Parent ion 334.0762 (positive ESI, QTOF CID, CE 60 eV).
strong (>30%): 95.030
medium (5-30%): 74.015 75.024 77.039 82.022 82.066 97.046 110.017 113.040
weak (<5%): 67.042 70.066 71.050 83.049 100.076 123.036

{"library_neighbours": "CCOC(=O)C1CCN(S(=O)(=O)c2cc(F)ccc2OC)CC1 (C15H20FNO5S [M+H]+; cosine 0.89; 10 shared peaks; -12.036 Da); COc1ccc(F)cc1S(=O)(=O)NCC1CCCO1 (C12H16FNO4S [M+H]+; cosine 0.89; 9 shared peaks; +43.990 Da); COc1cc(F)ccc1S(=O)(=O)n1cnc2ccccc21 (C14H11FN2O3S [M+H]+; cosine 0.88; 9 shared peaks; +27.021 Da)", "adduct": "[M+H]+", "formula": "C13H16FNO6S", "precursor_ion": "C13H17FNO6S+", "fragments": "110.017 C6H3FO+; 97.046 C6H6F+; 95.030 C6H4F+; 82.066 C5H8N+; 77.039 C6H5+", "diagnostic_ions": "77.039 = phenyl", "groups": "carboxylic acid; methoxy; sulfonamide; benzene ring; aryl fluoride", "smiles": "COc1ccc(F)cc1S(=O)(=O)NC(C(=O)O)C1CCOC1", "name": "2-(5-fluoro-2-methoxybenzenesulfonamido)-2-(oxolan-3-yl)acetic acid"}
